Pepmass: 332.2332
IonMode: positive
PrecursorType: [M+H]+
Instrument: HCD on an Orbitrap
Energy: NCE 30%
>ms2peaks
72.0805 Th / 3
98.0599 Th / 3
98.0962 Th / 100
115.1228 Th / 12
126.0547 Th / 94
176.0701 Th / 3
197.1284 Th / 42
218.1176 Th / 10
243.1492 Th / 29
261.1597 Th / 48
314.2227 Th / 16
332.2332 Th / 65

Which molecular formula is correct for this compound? C19H29N3O2. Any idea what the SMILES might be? CC(C)c1ccc(NC(=O)CCC(=O)NCCN2CCCC2)cc1.
